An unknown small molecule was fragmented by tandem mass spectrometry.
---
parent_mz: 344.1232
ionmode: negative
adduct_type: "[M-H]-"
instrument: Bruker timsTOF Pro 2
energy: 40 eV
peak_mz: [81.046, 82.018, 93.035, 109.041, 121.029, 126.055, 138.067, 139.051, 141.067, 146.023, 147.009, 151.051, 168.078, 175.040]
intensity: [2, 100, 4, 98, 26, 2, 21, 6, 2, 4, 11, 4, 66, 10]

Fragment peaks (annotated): 168.078 C7H10N3O2-, 138.067 C6H8N3O-, 121.029 C7H5O2-, 109.041 C5H5N2O-, 82.018 C3H2N2O-
Formula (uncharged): C17H19N3O5
Canonical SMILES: O=C(Cc1ccc2c(c1)OCCO2)NC1COCC1Oc1cn[nH]c1
Identity: 2-(2,3-dihydro-1,4-benzodioxin-6-yl)-N-[(3S,4S)-4-(1H-pyrazol-4-yloxy)oxolan-3-yl]acetamide
